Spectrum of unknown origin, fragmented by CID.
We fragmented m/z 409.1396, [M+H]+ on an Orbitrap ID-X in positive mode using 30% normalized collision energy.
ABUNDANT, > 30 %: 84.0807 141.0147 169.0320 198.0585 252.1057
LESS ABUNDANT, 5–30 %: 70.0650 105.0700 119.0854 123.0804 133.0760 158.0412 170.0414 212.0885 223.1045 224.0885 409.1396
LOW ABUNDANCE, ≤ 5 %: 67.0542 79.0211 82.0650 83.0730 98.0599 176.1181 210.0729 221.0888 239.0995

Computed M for [M+H]+: 409.1396 - 1.0073 = 408.1323
formula_candidates=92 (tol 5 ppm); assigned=C20H22F2N2O3S; error=+1.0 ppm; rdbe=10
Taking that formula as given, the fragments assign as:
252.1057 C13H18NO2S+, loss of C7H5F2NO
198.0585 C9H12NO2S+, loss of C11H11F2NO
170.0414 C8H6F2NO+, loss of C12H17NO2S
169.0320 C8H9O2S+, loss of C12H14F2N2O
158.0412 C7H6F2NO+, loss of C13H17NO2S
141.0147 C7H3F2O+, loss of C13H20N2O2S
84.0807 C5H10N+, loss of C15H13F2NO3S
Portions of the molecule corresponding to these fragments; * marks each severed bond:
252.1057 *CC1CCCN1S(=O)(=O)c1cc(C)ccc1C
198.0585 *CN(*)S(=O)(=O)c1cc(C)ccc1C
170.0414 *CNC(=O)c1c(F)cccc1F
169.0320 *S(=O)(=O)c1cc(C)ccc1C
Spectrum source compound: N(CC1CCCN1S(=O)(=O)c1cc(C)ccc1C)C(=O)c1c(F)cccc1F, C20H22F2N2O3S.
